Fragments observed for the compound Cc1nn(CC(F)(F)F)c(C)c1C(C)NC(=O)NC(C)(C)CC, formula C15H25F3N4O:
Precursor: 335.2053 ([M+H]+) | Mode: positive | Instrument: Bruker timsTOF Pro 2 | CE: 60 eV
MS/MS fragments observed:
70.0289/7 | 80.0500/8 | 83.0107/5 | 94.0655/11 | 104.0312/8 | 107.0608/8 | 109.0764/24 | 121.0763/28 | 122.0842/24 | 124.0372/29 | 124.0557/6 | 135.0923/54 | 150.0576/14 | 159.0734/29 | 165.0827/21 | 178.0975/6 | 179.0797/51 | 185.0892/24 | 205.0954/100 | 248.1020/8
